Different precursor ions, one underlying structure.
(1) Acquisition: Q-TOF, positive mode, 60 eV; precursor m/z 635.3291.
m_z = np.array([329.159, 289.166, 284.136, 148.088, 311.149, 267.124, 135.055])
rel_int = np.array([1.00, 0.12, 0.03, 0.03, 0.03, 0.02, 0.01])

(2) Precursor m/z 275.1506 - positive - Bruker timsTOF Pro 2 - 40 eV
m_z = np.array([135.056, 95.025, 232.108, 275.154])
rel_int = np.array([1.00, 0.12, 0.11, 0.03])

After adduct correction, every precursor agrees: 306.1699 from 635.3291 as [2M+Na]+, 306.1695 from 275.1506 as [M+H-CH3OH]+.
{"formula": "C15H22N4O3", "fragments": "from the [2M+Na]+ precursor, 329.159 C15H22N4NaO3+; 289.166 C15H21N4O2+; 148.088 C8H10N3+", "smiles": "C1CC1n1cc(C(=O)N2CCCC2(COC)C(=O)NC)cn1", "name": "1-(1-cyclopropyl-1H-pyrazole-4-carbonyl)-2-(methoxymethyl)-N-methylpyrrolidine-2-carboxamide"}
